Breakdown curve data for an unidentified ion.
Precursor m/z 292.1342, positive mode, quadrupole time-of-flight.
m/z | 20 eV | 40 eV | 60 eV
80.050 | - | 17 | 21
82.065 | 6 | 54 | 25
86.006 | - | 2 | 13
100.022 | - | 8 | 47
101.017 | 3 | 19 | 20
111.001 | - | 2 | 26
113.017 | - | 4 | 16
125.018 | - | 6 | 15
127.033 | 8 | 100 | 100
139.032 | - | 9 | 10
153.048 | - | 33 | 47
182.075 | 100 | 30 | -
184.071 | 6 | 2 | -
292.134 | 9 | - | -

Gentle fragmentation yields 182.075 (C8H12N3S+) as the main ion, while stronger fragmentation makes 127.033 (C5H7N2S+) the main ion.
{"adduct": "[M+H]+", "fragments": "182.075 C8H12N3S+; 153.048 C7H9N2S+; 127.033 C5H7N2S+; 125.018 C5H5N2S+; 113.017 C4H5N2S+; 111.001 C4H3N2S+; 101.017 C3H5N2S+; 86.006 C3H4NS+", "formula": "C12H17N7S", "smiles": "c1csc(N2CCN(Cc3nnnn3C3CC3)CC2)n1"}
